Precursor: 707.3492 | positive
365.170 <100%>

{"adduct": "[2M+Na]+", "formula": "C17H22N6O2", "fragments": "365.170 C17H22N6NaO2+", "rdbe": "10", "instrument": "Bruker timsTOF Pro 2", "collision_energy": "40 eV", "ccs": "275.2"}
